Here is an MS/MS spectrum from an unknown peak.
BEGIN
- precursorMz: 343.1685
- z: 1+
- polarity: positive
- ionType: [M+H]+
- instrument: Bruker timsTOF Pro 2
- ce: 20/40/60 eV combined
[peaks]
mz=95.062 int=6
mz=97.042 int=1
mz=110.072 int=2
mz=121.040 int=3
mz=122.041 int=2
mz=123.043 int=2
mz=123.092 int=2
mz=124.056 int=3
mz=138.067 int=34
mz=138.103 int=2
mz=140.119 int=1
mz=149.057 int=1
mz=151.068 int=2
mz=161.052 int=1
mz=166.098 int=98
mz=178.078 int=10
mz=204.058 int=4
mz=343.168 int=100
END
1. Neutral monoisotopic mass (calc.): 342.1604
2. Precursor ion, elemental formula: C17H20FN6O+
3. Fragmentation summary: 204.058 C10H7FN3O+; 178.078 C9H9FN3+; 166.098 C8H12N3O+; 138.067 C6H8N3O+; 121.040 C6H5N2O+
4. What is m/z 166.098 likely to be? C8H12N3O+
5. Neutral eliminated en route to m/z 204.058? C7H13N3
6. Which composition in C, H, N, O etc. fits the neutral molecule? C17H19FN6O
7. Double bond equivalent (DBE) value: 11
8. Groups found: urea, benzene ring, pyrazole, aryl fluoride
9. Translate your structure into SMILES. CCn1nc(C)c(NC(=O)Nc2cnn(-c3ccccc3F)c2)c1C
10. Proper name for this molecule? 3-(1-ethyl-3,5-dimethyl-1H-pyrazol-4-yl)-1-[1-(2-fluorophenyl)-1H-pyrazol-4-yl]urea
